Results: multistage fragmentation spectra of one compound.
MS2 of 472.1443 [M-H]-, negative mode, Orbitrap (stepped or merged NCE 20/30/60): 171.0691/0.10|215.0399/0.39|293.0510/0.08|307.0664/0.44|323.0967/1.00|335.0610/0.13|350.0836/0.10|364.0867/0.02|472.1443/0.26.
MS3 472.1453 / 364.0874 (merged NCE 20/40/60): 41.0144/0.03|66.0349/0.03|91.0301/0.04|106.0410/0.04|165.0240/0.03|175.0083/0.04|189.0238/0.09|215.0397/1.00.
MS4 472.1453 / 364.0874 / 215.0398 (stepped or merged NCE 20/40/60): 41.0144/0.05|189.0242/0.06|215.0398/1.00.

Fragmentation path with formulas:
C25H22N5O3S-, minus C7H8O gives C18H14N5O2S-, minus C8H7NO2 gives C10H7N4S-
1. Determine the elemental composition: C25H23N5O3S
2. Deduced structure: COc1ccc(NC(=O)C2=C(C)Nc3nc(-c4cccs4)nn3C2c2ccccc2OC)cc1
